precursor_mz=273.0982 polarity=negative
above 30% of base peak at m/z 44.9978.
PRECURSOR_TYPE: [M+HCOO]-
Candidate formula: C11H16O5
Based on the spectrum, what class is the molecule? Pyrans / Pyranones and derivatives
What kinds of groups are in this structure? alcohol, methoxy
What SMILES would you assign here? CCCC(O)C(O)c1cc(OC)cc(=O)o1
Compound: (1'S,2'R)-LL-P880gamma
MS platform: Orbitrap ID-X
Energy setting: merged NCE 15/20/60
